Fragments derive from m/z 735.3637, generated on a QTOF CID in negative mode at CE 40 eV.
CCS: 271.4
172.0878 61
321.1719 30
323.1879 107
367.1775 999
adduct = [2M-H]-
formula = C20H24N4O3
smiles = Cc1nc(C)n(-c2ccc(C(=O)N3C(C(=O)O)CC4CCCCC43)cc2)n1
